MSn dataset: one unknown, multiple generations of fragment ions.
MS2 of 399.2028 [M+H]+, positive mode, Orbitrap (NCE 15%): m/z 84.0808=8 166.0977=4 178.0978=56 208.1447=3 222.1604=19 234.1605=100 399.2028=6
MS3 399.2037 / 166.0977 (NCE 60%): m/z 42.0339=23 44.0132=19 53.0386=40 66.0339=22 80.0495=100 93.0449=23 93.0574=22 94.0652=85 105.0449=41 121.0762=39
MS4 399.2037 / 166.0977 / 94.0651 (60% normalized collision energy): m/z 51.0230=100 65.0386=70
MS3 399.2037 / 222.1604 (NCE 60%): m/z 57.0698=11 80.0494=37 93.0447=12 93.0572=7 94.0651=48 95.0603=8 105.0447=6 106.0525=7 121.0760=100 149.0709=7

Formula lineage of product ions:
C21H27N4O4+, minus C13H15NO3 gives C8H12N3O+, minus C2H4N2O gives C6H8N+
C21H27N4O4+, minus C9H7NO3 gives C12H20N3O+
Anyone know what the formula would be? C21H26N4O4
Give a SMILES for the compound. Cn1cc(C2C(CNC(=O)c3cccc(C(=O)O)c3)CC(=O)N2C(C)(C)C)cn1
